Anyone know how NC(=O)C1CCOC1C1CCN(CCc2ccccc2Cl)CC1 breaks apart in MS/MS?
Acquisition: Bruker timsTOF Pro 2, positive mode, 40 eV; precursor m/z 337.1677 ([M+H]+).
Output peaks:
<peaks>
- 103.055 22 C8H7+
- 139.031 100 C8H8Cl+
- 168.058 38 C9H11ClN+
- 170.118 8 C9H16NO2+
- 234.105 8 C14H17ClN+
- 292.147 11 C17H23ClNO+
- 320.142 21 C18H23ClNO2+
- 337.169 45 C18H26ClN2O2+
</peaks>
Ion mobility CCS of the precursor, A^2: 176.1
